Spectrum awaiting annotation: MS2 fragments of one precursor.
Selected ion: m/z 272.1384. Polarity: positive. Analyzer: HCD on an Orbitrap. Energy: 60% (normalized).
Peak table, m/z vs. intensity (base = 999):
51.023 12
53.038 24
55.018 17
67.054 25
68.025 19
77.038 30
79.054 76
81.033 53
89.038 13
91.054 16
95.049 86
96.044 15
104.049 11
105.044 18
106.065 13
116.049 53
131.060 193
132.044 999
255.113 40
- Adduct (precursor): [M+H]+
- So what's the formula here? C15H17N3O2
- What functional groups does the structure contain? primary amine; benzene ring
- Deduced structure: NCc1ccc(-c2noc(C3CC4CCC3O4)n2)cc1
